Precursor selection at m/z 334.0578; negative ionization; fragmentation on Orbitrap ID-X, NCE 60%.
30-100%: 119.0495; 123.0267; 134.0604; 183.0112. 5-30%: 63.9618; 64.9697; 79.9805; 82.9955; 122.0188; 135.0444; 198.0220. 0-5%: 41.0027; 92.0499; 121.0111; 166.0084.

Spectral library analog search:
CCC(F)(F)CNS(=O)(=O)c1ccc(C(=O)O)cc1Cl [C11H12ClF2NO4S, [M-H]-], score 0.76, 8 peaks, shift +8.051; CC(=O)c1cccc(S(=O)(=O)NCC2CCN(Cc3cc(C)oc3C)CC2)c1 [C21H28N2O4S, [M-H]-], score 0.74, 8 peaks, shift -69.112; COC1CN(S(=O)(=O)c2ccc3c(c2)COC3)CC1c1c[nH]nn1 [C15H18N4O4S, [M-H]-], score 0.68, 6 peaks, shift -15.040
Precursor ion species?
[M-H]-
What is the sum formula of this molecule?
C16H17NO3S2
Ion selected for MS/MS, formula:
C16H16NO3S2-
Any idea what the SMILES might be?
CC(=O)c1cccc(S(=O)(=O)NCC2(c3cccs3)CC2)c1
